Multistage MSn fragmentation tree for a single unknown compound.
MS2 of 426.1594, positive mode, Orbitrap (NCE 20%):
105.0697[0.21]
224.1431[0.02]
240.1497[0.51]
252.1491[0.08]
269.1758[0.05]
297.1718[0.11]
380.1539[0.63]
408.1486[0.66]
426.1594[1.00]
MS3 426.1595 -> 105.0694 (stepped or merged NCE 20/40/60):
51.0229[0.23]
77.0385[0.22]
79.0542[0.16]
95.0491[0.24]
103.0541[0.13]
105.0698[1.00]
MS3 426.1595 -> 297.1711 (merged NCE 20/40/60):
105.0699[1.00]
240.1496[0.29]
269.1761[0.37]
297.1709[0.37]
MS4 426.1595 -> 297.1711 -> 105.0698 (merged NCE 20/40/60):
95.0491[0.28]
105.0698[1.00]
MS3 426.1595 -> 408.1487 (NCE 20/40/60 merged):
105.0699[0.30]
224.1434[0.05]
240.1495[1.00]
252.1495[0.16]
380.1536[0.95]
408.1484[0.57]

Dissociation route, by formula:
C21H24N5O3S+ -(C13H15N5O3S)-> C8H9+
C21H24N5O3S+ -(C4H3NO2S)-> C17H21N4O+ -(C9H12N4O)-> C8H9+
C21H24N5O3S+ -(H2O)-> C21H22N5O2S+
Which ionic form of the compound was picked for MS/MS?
[M+H]+
Elemental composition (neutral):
C21H23N5O3S
Top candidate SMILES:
O=C(c1cncs1)N1CCC(Cc2cn(CCc3ccccc3)nn2)(C(=O)O)CC1
